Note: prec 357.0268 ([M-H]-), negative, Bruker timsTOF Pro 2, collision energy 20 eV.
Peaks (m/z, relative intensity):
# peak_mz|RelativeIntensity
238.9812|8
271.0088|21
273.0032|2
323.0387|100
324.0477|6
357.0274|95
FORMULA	C14H19BrN2O2S
SMILES	O=C(c1cc(Br)c[nH]1)N(CC1CCCO1)C1CCSC1
